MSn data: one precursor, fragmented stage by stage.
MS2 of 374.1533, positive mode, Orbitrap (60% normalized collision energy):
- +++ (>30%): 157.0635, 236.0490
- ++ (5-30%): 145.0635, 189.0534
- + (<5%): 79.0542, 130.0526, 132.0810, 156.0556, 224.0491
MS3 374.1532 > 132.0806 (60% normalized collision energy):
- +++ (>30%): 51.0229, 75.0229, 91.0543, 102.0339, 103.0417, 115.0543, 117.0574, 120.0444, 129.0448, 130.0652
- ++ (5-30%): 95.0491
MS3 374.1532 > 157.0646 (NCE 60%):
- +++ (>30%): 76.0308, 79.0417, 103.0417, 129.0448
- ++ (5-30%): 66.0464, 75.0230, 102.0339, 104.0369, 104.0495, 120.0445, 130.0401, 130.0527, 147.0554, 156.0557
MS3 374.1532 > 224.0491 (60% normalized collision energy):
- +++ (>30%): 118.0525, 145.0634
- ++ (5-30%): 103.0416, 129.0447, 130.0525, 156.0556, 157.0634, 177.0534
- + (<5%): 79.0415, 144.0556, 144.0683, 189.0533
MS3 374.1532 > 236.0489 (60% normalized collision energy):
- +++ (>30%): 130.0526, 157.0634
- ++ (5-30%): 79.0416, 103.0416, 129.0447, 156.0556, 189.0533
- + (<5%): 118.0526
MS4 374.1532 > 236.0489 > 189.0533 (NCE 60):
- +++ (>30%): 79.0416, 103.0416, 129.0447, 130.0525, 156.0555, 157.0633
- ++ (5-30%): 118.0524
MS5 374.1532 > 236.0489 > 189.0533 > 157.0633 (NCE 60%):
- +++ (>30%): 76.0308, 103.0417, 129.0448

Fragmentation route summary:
C19H24N3O3S+ -(C10H14N2O3S)-> C9H10N+
C19H24N3O3S+ -(C10H14O)-> C9H10N3O2S+
C19H24N3O3S+ -(C9H14O)-> C10H10N3O2S+ -(CH3S)-> C9H7N3O2+ -(O2)-> C9H7N3+
What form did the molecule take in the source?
[M+H]+
Elemental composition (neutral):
C19H23N3O3S
SMILES:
CS(=O)(=O)c1ccc2ncnc(N3CC4(CCOCC4)C3C3CC3)c2c1
